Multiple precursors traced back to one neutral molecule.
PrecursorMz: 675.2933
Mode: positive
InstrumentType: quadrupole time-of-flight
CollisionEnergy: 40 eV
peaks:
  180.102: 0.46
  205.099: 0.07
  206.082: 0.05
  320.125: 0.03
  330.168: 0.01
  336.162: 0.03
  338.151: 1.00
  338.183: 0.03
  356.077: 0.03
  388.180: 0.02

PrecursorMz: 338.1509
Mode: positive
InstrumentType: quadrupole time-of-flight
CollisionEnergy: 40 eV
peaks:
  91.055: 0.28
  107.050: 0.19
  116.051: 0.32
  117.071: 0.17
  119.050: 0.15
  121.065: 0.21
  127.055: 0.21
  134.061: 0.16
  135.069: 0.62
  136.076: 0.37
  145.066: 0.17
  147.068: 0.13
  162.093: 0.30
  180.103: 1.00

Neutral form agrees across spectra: 337.1430 from 675.2933 as [2M+H]+, 337.1436 from 338.1509 as [M+H]+.
{"formula": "C19H19N3O3", "fragments": "from the [M+H]+ precursor, 180.103 C10H14NO2+, 162.093 C10H12NO+, 136.076 C8H10NO+, 135.069 C8H9NO+, 116.051 C8H6N+", "smiles": "N#Cc1cccc(CNC(=O)N2CCOC(c3cccc(O)c3)C2)c1"}
